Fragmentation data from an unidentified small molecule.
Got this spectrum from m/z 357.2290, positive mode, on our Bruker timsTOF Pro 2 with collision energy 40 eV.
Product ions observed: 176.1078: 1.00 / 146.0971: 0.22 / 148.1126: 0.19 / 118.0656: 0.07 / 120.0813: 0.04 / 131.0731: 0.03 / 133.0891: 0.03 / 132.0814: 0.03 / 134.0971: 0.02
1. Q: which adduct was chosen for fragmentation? [M+H]+
2. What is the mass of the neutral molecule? 356.2212
3. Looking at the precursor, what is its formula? C20H29N4O2+
4. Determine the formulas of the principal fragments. 176.1078 C11H14NO+, 148.1126 C10H14N+, 146.0971 C10H12N+, 131.0731 C9H9N+, 120.0813 C8H10N+, 118.0656 C8H8N+
5. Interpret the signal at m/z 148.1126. C10H14N+
6. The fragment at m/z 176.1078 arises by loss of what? C9H15N3O
7. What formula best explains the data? C20H28N4O2
8. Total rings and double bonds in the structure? 9
9. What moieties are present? alcohol; secondary amine; aniline nitrogen; benzene ring; morpholine; pyrazole
10. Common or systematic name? rac-(1R,2R)-2-({[2-(morpholin-4-yl)phenyl]methyl}amino)-4-[(1H-pyrazol-1-yl)methyl]cyclopentan-1-ol
11. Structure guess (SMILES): OC1CC(Cn2cccn2)CC1NCc1ccccc1N1CCOCC1
